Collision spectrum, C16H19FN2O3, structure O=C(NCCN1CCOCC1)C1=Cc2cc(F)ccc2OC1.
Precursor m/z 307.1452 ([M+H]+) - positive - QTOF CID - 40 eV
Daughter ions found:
220.0776	100	C12H11FNO2+
203.0743	8	C12H10FNO+
200.0715	7
177.0355	97	C10H6FO2+
176.0514	29	C10H7FNO+
172.0764	11
149.0405	52	C9H6FO+
133.0455	13	C9H6F+
